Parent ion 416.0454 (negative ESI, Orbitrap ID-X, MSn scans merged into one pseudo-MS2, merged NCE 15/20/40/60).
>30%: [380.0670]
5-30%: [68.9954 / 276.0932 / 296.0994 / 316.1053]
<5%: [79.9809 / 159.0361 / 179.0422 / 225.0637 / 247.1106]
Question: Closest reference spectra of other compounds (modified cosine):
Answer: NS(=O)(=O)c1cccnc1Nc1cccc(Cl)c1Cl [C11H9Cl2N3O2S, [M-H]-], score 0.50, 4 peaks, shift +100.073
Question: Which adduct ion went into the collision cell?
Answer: [M+Cl]-
Question: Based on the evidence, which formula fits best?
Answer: C17H14F3N3O2S
Question: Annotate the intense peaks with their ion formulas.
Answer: 380.0670 C17H13F3N3O2S-; 68.9954 CF3-
Question: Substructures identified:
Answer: sulfonamide; benzene ring; pyrazole; trifluoromethyl
Question: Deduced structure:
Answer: Cc1ccc(-c2cc(C(F)(F)F)nn2-c2ccc(S(N)(=O)=O)cc2)cc1
Question: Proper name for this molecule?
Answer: celecoxib
